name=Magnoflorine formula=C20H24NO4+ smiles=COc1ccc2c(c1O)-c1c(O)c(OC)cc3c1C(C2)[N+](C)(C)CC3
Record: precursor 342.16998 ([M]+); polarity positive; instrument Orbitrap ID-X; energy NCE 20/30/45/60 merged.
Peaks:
58.06497 619 [C3H8N+], 191.08536 75, 194.07243 24 [C14H10O+], 205.06486 26 [C15H9O+], 207.08038 43 [C15H11O+], 209.09602 38 [C15H13O+], 219.08047 56 [C16H11O+], 222.06750 87 [C15H10O2+], 235.07529 22 [C16H11O2+], 236.08333 21 [C16H12O2+], 237.09086 102 [C16H13O2+], 265.08571 279 [C17H13O3+], 267.06511 34 [C16H11O4+], 282.08868 123 [C17H14O4+], 297.11224 263 [C18H17O4+], 299.12775 34 [C18H19O4+], 342.16970 999 [C20H24NO4+]
